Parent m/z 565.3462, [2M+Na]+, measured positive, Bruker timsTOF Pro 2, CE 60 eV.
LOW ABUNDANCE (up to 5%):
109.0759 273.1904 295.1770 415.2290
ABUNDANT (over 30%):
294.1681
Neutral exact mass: 271.1784
Molecular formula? C14H25NO4
